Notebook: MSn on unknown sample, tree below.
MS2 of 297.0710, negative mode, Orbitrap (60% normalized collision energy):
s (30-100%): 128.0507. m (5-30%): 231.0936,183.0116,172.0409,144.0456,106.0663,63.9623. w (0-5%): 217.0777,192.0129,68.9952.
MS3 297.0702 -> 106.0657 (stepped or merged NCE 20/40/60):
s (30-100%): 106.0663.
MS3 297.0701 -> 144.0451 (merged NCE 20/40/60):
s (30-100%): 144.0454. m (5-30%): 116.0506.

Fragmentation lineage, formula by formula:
C16H13N2O2S- -(C9H5NO2S)-> C7H8N-
ADDUCT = [M-H]-
FORMULA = C16H14N2O2S
SMILES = Cc1ccccc1NS(=O)(=O)c1cccc2ncccc12
